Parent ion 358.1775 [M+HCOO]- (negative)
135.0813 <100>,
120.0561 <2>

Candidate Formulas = C18H23N3O2 (+0.9 ppm), C15H27ClF3N (+2.8 ppm), C17H28ClNO2 (-5.0 ppm), C14H29ClFNO3 (-8.6 ppm), C14H19N9 (+9.4 ppm); 26 CHNOPSFCl formulas within 10 ppm
Formula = C18H23N3O2
Precursor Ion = C19H24N3O4-
Smiles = CC(C)c1ccccc1OCCNC(=O)NCc1cccnc1
Instrument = Bruker timsTOF Pro 2
Collision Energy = 40 eV
Ccs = 204.9
